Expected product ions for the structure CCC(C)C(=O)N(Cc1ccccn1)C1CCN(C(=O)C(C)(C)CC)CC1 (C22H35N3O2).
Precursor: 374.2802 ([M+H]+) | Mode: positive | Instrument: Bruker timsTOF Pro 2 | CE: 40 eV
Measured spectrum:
71.0862 100 C5H11+
290.2236 83 C17H28N3O+
109.0767 42 C6H9N2+
207.1500 37 C12H19N2O+
192.1502 23 C11H18N3+
84.0815 22 C5H10N+
193.1365 21
182.1547 15 C11H20NO+
121.0764 14 C7H9N2+
175.1238 11 C11H15N2+
92.0501 10 C6H6N+
189.1391 9 C12H17N2+
